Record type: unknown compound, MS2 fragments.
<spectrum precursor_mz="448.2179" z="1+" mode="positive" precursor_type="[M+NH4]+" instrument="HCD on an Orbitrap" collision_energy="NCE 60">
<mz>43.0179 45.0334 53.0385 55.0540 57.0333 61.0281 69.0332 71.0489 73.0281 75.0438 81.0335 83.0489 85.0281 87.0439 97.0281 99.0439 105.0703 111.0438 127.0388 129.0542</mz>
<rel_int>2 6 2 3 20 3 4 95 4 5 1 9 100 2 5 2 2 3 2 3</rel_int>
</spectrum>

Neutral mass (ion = [M+NH4]+): 448.2179 - 18.0338 = 430.1841 Da.
Formula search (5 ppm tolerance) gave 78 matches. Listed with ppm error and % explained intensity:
C15H27N8O5P -0.3 ppm, 100%
C20H30O10 +0.4 ppm, 100%
C16H27ClN8O4 -0.7 ppm, 100%
C21H34O5S2 -1.6 ppm, 100%
C21H26N4O6 -2.7 ppm, 100%
Parsimony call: C20H30O10 (+0.4 ppm, RDBE 6) beats C21H34O5S2, which covers the fragments equally but needs more heteroatom kinds.
Breaking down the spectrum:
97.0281 C5H5O2+, loss of C15H29NO8
85.0281 C4H5O2+, loss of C16H29NO8
83.0489 C5H7O+, loss of C15H27NO9
75.0438 C3H7O2+, loss of C17H27NO8
71.0489 C4H7O+, loss of C16H27NO9
57.0333 C3H5O+, loss of C17H29NO9
45.0334 C2H5O+, loss of C18H29NO9
Substructures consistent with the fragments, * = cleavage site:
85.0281 *C(C)C(O)C(*)O
75.0438 *OC(C)C(*)O
57.0333 *C(C)C(*)O
Biosynthetic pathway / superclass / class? Shikimates and Phenylpropanoids / Phenylethanoids (C6-C2)
Identification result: 2-Phenylethyl D-rutinoside (C20H30O10) with SMILES CC1OC(OCC2OC(OCCc3ccccc3)C(O)C(O)C2O)C(O)C(O)C1O.
